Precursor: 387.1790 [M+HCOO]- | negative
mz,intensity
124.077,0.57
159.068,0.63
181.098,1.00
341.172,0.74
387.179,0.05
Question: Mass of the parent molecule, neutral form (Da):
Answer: 342.1804
Question: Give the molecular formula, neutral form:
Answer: C17H22N6O2
Question: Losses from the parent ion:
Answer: CH2O2 (formic acid from the adduct) to 341.172
Question: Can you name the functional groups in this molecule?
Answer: amide, urea, pyridine, pyrazole
Question: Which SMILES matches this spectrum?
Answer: CNC(=O)C1CCC(NC(=O)Nc2ccc(-n3cccn3)nc2)CC1
Question: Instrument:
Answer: Bruker timsTOF Pro 2
Question: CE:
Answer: 20 eV
Question: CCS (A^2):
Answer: 197.6
